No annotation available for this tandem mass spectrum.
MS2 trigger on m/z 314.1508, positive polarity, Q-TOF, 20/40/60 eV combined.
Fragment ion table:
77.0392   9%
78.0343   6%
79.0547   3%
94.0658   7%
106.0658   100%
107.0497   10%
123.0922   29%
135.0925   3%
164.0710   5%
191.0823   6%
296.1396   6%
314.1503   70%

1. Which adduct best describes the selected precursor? [M+H]+
2. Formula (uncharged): C17H19N3O3
3. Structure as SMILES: O=C(CNC(=O)COc1ccccc1)NCCc1ccccn1
